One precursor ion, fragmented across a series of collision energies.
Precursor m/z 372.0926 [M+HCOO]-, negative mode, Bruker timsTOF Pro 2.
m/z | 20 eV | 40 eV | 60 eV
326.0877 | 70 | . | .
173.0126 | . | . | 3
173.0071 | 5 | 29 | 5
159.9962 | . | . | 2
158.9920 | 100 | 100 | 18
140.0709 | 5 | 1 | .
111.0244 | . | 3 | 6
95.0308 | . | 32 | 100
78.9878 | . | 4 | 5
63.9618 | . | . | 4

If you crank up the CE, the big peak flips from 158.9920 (C6H4FO2S-) to 95.0308 (C6H4F-).
Which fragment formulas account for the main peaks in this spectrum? 326.0877 C15H17FNO4S-, 158.9920 C6H4FO2S-, 95.0308 C6H4F-
Which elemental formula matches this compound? C15H18FNO4S
Write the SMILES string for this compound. O=C(NCCS(=O)(=O)c1ccc(F)cc1)C1CC12CCOC2
